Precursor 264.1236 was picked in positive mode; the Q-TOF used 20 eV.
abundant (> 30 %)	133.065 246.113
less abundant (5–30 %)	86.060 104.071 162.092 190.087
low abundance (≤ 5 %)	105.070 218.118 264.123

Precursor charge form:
[M+H]+
Identify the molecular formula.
C14H17NO4
Contained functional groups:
carboxylic acid, amide, benzene ring
Structure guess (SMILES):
CC(CNC(=O)C1CCOc2ccccc21)C(=O)O
